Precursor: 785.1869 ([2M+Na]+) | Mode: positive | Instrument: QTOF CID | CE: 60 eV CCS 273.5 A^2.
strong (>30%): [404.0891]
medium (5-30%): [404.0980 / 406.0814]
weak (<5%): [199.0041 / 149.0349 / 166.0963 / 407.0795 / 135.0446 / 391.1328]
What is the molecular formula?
C16H19N3O6S
Which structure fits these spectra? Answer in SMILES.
CCc1nnc(C2CN(S(=O)(=O)c3ccc4c(c3)OCCO4)CCO2)o1
